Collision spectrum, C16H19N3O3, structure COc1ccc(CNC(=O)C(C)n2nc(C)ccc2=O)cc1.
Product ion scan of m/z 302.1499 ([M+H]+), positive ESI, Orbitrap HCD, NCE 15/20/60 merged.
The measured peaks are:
• 165.066 / 100
• 137.071 / 74
• 121.065 / 70
• 111.055 / 8
• 91.054 / 4
• 95.049 / 3
